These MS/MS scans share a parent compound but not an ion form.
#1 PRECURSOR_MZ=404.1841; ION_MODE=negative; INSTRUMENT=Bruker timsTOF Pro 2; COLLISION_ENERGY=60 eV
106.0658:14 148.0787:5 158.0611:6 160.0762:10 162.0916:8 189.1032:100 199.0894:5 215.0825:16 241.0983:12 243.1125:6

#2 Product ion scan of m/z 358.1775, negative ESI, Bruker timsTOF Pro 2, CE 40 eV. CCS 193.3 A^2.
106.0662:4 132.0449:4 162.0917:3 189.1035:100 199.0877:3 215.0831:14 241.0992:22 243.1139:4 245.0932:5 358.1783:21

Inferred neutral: 359.1859 from 404.1841 as [M+HCOO]-, 359.1848 from 358.1775 as [M-H]-
formula: C19H25N3O4
fragments: from the [M-H]- precursor, 245.0932 C13H13N2O3-, 241.0992 C14H13N2O2-, 215.0831 C12H11N2O2-, 189.1035 C11H13N2O-, 132.0449 C8H6NO-
smiles: Cc1ccc(C(=O)NC2CC2)cc1NC(=O)C1CCC(C(=O)N(C)C)O1
name: rac-(2R,5S)-N5-[5-(cyclopropylcarbamoyl)-2-methylphenyl]-N2,N2-dimethyloxolane-2,5-dicarboxamide
